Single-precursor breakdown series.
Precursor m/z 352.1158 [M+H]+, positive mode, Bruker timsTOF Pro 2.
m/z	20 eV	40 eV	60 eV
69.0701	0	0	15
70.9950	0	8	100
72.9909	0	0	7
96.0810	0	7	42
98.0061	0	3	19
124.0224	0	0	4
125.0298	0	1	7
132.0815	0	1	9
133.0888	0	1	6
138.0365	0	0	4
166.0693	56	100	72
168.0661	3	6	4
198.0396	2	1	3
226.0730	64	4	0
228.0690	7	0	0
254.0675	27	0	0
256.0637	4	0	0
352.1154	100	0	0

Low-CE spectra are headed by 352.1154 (C16H22N3O2S2+); high-CE spectra are headed by 70.9950 (C3H3S+).
Fragments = 254.0675 C12H16NOS2+; 226.0730 C11H16NS2+; 166.0693 C9H12NS+; 98.0061 C4H4NS+; 70.9950 C3H3S+; 69.0701 C5H9+
Formula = C16H21N3O2S2
Smiles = C1CCCC1c1nc(CSC(C)C(=O)Nc2cc(C)on2)cs1
